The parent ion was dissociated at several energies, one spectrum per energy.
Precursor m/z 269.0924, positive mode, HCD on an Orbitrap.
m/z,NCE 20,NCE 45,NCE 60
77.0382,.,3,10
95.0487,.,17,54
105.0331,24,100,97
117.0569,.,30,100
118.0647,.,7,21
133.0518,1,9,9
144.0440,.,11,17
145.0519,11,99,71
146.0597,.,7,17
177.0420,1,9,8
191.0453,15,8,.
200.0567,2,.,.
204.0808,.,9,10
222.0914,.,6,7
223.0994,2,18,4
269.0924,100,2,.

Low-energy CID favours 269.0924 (C15H13N2O3+), whereas high-energy CID favours 117.0569 (C8H7N+).
Question: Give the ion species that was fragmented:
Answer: [M+H]+
Question: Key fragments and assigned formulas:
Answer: 223.0994 C15H13NO+; 204.0808 C15H10N+; 191.0453 C9H7N2O3+; 146.0597 C9H8NO+; 145.0519 C9H7NO+; 144.0440 C9H6NO+; 118.0647 C8H8N+; 117.0569 C8H7N+
Question: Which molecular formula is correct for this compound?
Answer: C15H12N2O3
Question: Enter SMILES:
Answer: O=C(C=CNc1cccc([N+](=O)[O-])c1)c1ccccc1
